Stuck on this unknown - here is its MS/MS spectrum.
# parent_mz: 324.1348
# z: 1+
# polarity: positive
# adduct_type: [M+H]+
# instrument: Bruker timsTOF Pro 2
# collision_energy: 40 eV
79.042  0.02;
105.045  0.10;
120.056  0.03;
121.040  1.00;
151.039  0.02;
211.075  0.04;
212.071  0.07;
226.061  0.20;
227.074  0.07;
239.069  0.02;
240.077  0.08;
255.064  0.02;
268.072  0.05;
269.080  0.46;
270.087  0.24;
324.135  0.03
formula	C18H17N3O3
smiles	COc1ccc(-c2nc(-c3ccncc3)no2)c(OCC2CC2)c1
